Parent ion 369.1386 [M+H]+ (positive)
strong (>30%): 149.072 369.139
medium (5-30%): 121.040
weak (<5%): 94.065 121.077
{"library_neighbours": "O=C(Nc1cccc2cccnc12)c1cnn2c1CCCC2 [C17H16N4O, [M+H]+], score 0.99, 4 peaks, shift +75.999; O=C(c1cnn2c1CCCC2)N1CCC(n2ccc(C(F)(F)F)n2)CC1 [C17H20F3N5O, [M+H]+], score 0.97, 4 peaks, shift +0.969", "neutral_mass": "368.1307", "formula": "C19H20N4O2S", "smiles": "COc1ccc(-c2nc(NC(=O)c3cnn4c3CCCC4)sc2C)cc1", "instrument": "Bruker timsTOF Pro 2", "collision_energy": "20/40/60 eV combined", "ccs": "195.9"}
